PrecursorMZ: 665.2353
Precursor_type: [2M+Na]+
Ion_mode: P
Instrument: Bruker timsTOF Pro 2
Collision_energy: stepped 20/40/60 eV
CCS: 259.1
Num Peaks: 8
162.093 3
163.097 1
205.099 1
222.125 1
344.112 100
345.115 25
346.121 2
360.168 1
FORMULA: C17H15N5O2
SMILES: C(=O)(Nc1ccc(-n2ccc(C(N)=O)n2)cc1)c1cccc(C)n1
